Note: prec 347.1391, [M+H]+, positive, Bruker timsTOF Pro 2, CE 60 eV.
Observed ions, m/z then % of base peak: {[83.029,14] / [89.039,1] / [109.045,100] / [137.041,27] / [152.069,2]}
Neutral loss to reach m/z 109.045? C9H13F3N2O2
What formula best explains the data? C16H18F4N2O2
Deduced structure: CC(=O)NC1CCC(C(F)(F)F)N(C(=O)c2cc(C)cc(F)c2)C1
